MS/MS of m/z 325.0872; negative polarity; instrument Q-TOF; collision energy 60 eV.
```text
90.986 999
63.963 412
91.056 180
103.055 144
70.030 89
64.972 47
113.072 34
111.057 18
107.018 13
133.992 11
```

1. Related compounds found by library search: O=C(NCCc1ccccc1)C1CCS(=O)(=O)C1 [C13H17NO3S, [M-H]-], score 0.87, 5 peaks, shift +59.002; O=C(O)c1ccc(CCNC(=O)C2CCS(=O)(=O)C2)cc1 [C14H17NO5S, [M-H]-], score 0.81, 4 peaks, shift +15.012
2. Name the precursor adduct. [M-H]-
3. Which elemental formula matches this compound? C14H18N2O5S
4. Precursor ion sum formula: C14H17N2O5S-
5. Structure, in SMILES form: CN1CCC(C(=O)NCCc2ccc(C(=O)O)cc2)S1(=O)=O
